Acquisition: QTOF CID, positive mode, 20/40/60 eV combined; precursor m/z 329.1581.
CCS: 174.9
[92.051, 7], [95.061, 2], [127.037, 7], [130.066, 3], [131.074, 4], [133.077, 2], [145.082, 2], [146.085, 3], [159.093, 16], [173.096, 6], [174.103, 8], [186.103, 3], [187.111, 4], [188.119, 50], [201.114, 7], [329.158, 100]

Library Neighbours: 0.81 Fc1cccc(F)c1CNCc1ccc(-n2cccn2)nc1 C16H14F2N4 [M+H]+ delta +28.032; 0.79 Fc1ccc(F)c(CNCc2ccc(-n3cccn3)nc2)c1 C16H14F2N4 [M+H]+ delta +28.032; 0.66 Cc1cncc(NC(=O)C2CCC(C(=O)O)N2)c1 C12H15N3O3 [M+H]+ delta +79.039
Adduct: [M+H]+
Candidate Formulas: C14H30Cl2N2S (+0.5 ppm), C11H25ClN4O5 (-1.6 ppm), C18H18F2N4 (+2.7 ppm), C10H22F2N6O2S (+4.6 ppm); 45 CHNOPSFCl formulas within 10 ppm
Formula: C18H18F2N4
Precursor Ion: C18H19F2N4+
Name: [(2,5-difluorophenyl)methyl]({[6-(3,5-dimethyl-1H-pyrazol-1-yl)pyridin-3-yl]methyl})amine
Smiles: Cc1cc(C)n(-c2ccc(CNCc3cc(F)ccc3F)cn2)n1
